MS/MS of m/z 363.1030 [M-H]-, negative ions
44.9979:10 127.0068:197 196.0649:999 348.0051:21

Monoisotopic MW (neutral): 364.1102. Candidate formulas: C17H18ClFN4O2 (+0.1 ppm), C16H18FN4O3P (+0.6 ppm), C9H20Cl2F2N8O (-0.7 ppm), C20H19F3OS (-1.6 ppm); 62 CHNOPSFCl formulas within 5 ppm. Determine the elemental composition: C17H18ClFN4O2. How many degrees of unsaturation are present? 10. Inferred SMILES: COc1ccc(NC(=O)N2CCN(c3ccncc3Cl)CC2)cc1F. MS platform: Orbitrap ID-X. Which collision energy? 30% (normalized).
